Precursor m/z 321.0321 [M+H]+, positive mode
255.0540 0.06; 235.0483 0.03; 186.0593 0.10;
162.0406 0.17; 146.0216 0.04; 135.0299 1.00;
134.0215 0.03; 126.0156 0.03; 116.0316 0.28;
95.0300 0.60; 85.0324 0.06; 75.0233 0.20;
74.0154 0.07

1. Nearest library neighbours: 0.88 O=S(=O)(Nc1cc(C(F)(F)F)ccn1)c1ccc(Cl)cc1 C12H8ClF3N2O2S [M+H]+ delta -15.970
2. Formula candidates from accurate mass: C9H12N4O5S2 (-0.3 ppm), C10H2F6N6 (+1.0 ppm), C12H8F4N2O2S (+1.8 ppm), C11H10ClF5O3 (+3.0 ppm), C13H4N8OS (+6.1 ppm); 95 CHNOPSFCl formulas within 10 ppm
3. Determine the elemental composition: C12H8F4N2O2S
4. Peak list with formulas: 146.0216 C6H3F3N+, 75.0233 C6H3+, 74.0154 C6H2+
5. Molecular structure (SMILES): O=S(=O)(Nc1cc(C(F)(F)F)ccn1)c1cccc(F)c1
6. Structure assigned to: 3-fluoro-N-[4-(trifluoromethyl)pyridin-2-yl]benzene-1-sulfonamide
7. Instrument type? Bruker timsTOF Pro 2
8. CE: 60 eV
9. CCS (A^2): 163.7
